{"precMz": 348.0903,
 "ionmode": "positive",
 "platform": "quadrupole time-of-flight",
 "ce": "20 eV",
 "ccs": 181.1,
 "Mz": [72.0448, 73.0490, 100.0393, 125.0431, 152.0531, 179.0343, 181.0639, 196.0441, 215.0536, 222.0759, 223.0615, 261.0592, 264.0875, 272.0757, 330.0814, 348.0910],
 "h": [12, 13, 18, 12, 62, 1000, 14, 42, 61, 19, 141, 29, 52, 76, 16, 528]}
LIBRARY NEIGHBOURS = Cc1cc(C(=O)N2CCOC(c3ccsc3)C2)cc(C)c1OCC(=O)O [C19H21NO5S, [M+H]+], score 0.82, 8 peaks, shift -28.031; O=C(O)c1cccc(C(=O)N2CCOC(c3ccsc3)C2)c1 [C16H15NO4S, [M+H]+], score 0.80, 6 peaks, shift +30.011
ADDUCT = [M+H]+
FORMULA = C17H17NO5S
FRAGMENTS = 272.0757 C15H14NO2S+; 264.0875 C13H14NO5+; 223.0615 C11H11O5+; 196.0441 C9H10NO2S+; 179.0343 C9H7O4+; 152.0531 C8H10NS+
SMILES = s1ccc(C2CN(C(=O)c3cccc(OCC(=O)O)c3)CCO2)c1
NAME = 2-{3-[2-(thiophen-3-yl)morpholine-4-carbonyl]phenoxy}acetic acid
